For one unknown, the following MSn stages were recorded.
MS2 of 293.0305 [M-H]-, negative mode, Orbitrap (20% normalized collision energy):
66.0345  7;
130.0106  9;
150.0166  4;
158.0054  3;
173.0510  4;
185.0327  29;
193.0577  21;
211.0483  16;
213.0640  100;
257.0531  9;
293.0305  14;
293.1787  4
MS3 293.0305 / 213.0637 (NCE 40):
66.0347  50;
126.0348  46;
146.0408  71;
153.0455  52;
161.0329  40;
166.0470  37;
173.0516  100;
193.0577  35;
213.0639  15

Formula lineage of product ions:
C11H9ClF3N2O2-, minus CHClO2 gives C10H8F3N2-
Question: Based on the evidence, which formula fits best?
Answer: C11H10ClF3N2O2
Question: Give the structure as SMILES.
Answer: O=C(O)C1CCCN1c1ncc(C(F)(F)F)cc1Cl
Question: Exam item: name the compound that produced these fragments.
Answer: 1-[3-chloro-5-(trifluoromethyl)pyridin-2-yl]-pyrrolidine-2-carboxylic acid
